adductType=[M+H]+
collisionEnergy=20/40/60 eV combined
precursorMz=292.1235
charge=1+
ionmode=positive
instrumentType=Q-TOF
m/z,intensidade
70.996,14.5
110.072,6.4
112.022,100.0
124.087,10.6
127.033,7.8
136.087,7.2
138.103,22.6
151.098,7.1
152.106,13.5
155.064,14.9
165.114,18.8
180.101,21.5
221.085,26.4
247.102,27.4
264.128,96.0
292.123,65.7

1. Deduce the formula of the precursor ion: C13H18N5OS+
2. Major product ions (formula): 264.128 C12H18N5S+; 247.102 C12H15N4S+; 180.101 C8H12N4O+; 165.114 C8H13N4+; 155.064 C7H11N2S+; 138.103 C7H12N3+; 124.087 C6H10N3+; 112.022 C5H6NS+
3. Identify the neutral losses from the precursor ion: CO (carbon monoxide) to 264.128; CH3NO (formamide (or NH3 + CO)) to 247.102
4. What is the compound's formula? C13H17N5OS
5. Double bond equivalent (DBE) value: 8
6. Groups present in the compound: lactam, tertiary amine, piperazine, pyrazole, thiazole
7. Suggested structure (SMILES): Cc1nc(CN2CCN(c3cnn(C)c3)C(=O)C2)cs1
